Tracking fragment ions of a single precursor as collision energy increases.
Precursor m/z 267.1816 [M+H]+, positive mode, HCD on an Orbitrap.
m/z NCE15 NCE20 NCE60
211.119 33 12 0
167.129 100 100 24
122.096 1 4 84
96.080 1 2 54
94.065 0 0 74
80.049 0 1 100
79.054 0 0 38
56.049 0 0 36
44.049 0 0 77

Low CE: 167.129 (C8H15N4+) most intense. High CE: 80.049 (C5H6N+) most intense.
1. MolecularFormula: C13H22N4O2
2. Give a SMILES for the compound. CC(C)(C)OC(=O)N1CCCCC(c2cn[nH]n2)C1
